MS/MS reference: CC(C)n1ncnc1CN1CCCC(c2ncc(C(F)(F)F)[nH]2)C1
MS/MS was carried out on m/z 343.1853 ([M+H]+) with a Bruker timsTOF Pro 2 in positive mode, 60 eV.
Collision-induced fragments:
HIGH [30-100%]: 143.0422 [C6H5F2N2+]	163.0488 [C6H6F3N2+]
MID [5-30%]: 96.0819 [C6H10N+]	169.0582 [C8H7F2N2+]	189.0640 [C8H8F3N2+]	204.0759 [C8H9F3N3+]	232.1067 [C10H13F3N3+]
LOW [0-5%]: 212.1003 [C10H12F2N3+]
CCS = 173.0
